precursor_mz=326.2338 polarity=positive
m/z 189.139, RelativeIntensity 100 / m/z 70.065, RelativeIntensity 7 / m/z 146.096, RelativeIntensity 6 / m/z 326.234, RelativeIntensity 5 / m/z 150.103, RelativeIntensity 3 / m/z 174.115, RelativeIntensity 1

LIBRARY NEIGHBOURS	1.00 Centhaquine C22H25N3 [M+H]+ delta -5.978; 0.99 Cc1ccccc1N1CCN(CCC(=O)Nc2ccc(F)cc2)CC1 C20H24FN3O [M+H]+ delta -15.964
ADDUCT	[M+H]+
NEUTRAL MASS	325.2266
CANDIDATE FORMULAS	C15H32FNO5 (+0.2 ppm), C19H27N5 (-0.4 ppm), C11H31N7O2S (+1.6 ppm), C18H31NO4 (+3.7 ppm), C16H33F2NOS (+4.4 ppm); 6 CHNOPSFCl formulas within 5 ppm
FORMULA	C19H27N5
FRAGMENTS	189.139 C12H17N2+; 146.096 C10H12N+; 70.065 C4H8N+
CLASS	Organoheterocyclic compounds > Diazinanes > Piperazines
NAME	Dapiprazole
SMILES	Cc1ccccc1N1CCN(CCc2nnc3n2CCCC3)CC1
INSTRUMENT	Orbitrap ID-X
COLLISION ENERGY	NCE 30%
